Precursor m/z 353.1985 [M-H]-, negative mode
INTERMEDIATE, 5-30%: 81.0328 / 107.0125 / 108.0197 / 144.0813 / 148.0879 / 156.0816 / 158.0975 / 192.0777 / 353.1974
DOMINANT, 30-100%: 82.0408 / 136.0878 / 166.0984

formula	C20H26N4O2
fragments	166.0984 C8H12N3O-, 136.0878 C7H10N3-, 82.0408 C3H4N3-
smiles	n1ccc(NC(=O)N2CCc3c(C)cc(C)cc3C2)n1CC1CCOC1
name	5,7-dimethyl-N-{1-[(oxolan-3-yl)methyl]-1H-pyrazol-5-yl}-1,2,3,4-tetrahydroisoquinoline-2-carboxamide
instrument	Bruker timsTOF Pro 2
collision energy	40 eV
ccs	192.7
